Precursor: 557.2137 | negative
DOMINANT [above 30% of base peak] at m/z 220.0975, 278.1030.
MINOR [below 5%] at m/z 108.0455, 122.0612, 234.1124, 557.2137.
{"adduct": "[2M-H]-", "formula": "C14H17NO5", "smiles": "COC1CC(C(=O)Nc2cccc(OCC(=O)O)c2)C1", "name": "2-[3-(3-methoxycyclobutaneamido)phenoxy]acetic acid", "instrument": "Bruker timsTOF Pro 2", "collision_energy": "20/40/60 eV combined", "ccs": "225.1"}
